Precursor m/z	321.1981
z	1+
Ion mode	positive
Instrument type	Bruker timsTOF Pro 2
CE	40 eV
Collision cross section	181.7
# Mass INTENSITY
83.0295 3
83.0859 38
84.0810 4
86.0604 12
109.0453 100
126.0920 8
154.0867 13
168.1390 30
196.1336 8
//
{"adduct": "[M+H]+", "neutral_mass": "320.1900", "candidate_formulas": "C18H25FN2O2 (+2.6 ppm), C18H28N2OS (-4.4 ppm), C13H25F5N2O (+6.6 ppm), C15H29FN2O2S (-8.0 ppm); 19 CHNOPSFCl formulas within 10 ppm", "formula": "C18H25FN2O2", "smiles": "CC(C)NC(=O)CC1(C(=O)NCc2ccc(F)cc2)CCCC1"}
